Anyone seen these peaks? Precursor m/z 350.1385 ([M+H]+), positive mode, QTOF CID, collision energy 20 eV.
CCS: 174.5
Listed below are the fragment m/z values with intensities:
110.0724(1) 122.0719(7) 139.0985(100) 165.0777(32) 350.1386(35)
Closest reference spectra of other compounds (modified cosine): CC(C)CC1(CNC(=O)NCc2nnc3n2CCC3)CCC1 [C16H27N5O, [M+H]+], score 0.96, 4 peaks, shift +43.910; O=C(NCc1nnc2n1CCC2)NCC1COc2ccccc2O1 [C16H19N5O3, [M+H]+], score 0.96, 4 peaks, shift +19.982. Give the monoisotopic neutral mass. 349.1306. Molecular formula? C16H20ClN5O2. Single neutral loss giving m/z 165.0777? C9H12ClNO. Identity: 1-[2-(3-chlorophenoxy)propyl]-3-({5H,6H,7H-pyrrolo[2,1-c][1,2,4]triazol-3-yl}methyl)urea. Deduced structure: CC(CNC(=O)NCc1nnc2n1CCC2)Oc1cccc(Cl)c1.
